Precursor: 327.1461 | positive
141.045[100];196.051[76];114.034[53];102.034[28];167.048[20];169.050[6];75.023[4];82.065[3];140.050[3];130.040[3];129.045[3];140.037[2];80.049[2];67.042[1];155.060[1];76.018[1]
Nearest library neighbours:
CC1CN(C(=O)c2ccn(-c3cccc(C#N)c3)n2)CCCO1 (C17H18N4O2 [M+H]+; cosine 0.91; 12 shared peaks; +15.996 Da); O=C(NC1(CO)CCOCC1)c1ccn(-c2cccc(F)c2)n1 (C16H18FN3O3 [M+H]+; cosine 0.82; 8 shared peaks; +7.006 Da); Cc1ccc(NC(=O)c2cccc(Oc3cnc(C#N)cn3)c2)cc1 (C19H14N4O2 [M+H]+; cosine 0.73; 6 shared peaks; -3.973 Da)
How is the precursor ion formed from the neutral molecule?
[M+H]+
Theoretical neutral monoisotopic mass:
326.1379
Formulas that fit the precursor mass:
C17H18N4O3 (+2.9 ppm), C11H20F2N4O5 (-4.1 ppm), C14H19F5N2O (-9.0 ppm); 44 CHNOPSFCl formulas within 10 ppm
What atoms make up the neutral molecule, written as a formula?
C17H18N4O3
Q: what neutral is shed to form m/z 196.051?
C6H13NO2
Name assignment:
3-{3-[(2S,4S)-2-(hydroxymethyl)-4-methoxypyrrolidine-1-carbonyl]-1H-pyrazol-1-yl}benzonitrile
Annotated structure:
c1ccc(C#N)cc1-n1ccc(C(=O)N2CC(OC)CC2CO)n1
Instrument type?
Bruker timsTOF Pro 2
CE:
60 eV
CCS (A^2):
181.6
